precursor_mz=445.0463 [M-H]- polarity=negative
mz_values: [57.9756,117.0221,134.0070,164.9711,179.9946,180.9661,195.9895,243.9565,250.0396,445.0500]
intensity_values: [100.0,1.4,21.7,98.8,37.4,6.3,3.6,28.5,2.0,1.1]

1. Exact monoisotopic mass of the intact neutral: 446.0541
2. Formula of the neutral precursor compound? C19H18N4O3S3
3. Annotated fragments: 243.9565 C8H6NO2S3-, 180.9661 C7H3NOS2-, 179.9946 C8H6NS2-, 164.9711 C7H3NS2-, 134.0070 C7H4NS-
4. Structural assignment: CSc1nc2ccc(S(=O)(=O)Nc3c(C)n(C)n(-c4ccccc4)c3=O)cc2s1
5. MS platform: Orbitrap ID-X, MSn scans merged into one pseudo-MS2
6. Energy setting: merged NCE 20/30/40/60
